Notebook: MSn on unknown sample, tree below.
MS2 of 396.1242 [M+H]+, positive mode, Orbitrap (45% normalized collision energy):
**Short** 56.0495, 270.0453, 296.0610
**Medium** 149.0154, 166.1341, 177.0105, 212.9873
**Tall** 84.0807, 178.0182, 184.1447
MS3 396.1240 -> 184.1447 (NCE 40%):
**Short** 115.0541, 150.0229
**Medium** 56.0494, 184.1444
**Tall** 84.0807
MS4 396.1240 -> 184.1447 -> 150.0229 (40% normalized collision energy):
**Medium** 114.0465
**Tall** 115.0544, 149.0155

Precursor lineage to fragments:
C19H24Cl2N3O2+ -(C10H6Cl2O)-> C9H18N3O+
formula: C19H23Cl2N3O2
smiles: O=C(C1CC1c1ccc(Cl)cc1Cl)N1CCCC(N2CCNCC2=O)C1
